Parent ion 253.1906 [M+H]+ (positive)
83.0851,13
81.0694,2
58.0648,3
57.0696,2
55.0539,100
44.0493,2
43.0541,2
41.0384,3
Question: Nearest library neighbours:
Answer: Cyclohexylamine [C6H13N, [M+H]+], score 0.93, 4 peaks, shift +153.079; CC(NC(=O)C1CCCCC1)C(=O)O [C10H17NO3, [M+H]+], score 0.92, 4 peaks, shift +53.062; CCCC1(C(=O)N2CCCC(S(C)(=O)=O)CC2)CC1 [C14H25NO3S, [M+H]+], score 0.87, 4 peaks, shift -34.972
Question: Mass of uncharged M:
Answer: 252.1838
Question: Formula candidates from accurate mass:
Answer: C9H25ClN6 (+1.6 ppm), C14H24N2O2 (-1.8 ppm), C7H21FN8O (+4.3 ppm), C7H24N8S (-4.5 ppm)
Question: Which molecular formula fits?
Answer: C14H24N2O2
Question: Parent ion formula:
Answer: C14H25N2O2+
Question: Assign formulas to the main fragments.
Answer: 83.0851 C6H11+; 58.0648 C3H8N+; 55.0539 C4H7+; 41.0384 C3H5+
Question: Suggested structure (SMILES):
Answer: CC(C)CC1COC(C2=NC(CC(C)C)CO2)=N1
Question: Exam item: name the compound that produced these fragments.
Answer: (4R,4'R)-4,4'-Diisobutyl-4,4',5,5'-tetrahydro-2,2'-bioxazole
Question: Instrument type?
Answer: Orbitrap ID-X
Question: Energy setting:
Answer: 60% (normalized)
